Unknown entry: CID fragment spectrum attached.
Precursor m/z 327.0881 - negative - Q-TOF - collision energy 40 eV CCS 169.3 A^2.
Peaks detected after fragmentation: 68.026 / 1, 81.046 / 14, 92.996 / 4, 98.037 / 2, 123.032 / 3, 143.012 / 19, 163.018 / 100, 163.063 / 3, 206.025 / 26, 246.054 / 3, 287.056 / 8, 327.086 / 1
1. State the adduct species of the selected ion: [M-H]-
2. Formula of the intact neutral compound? C14H12F4N4O
3. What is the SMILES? O=C(NCc1nncn1C1CC1)c1ccc(F)c(C(F)(F)F)c1
